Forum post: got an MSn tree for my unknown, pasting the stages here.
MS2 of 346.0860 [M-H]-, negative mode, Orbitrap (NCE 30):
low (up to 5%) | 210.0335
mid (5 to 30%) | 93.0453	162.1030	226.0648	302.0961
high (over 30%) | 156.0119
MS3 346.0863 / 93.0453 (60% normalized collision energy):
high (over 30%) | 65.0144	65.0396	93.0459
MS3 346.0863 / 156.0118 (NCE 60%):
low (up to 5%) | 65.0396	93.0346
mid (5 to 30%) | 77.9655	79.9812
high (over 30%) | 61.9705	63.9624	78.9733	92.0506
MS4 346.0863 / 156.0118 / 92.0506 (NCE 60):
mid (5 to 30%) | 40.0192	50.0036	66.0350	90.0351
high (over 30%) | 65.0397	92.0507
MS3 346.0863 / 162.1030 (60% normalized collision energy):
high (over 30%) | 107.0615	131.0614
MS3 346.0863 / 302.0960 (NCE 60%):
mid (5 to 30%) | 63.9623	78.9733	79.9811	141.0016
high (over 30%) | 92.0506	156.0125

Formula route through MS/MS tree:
C16H16N3O4S-, minus C11H11NO4S gives C5H5N2-
C16H16N3O4S-, minus C10H10N2O2 gives C6H6NO2S-, minus O2S gives C6H6N-
C16H16N3O4S-, minus C7H4O4S gives C9H12N3-
C16H16N3O4S-, minus CO2 gives C15H16N3O2S-
Composition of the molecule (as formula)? C16H17N3O4S
Resolved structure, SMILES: Cc1ncc2c(n1)CCC(NS(=O)(=O)c1cccc(C(=O)O)c1)C2
